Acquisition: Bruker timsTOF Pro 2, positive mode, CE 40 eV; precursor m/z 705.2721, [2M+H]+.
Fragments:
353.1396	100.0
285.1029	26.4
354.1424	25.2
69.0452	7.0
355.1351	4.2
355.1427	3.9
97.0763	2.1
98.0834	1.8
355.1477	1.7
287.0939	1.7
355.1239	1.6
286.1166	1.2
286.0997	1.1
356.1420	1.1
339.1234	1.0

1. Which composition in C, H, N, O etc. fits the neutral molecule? C14H20N6O3S
2. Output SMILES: [nH]1ccnc1C1CN(S(=O)(=O)c2cc(C(N)=O)n(C)c2)CCN1C
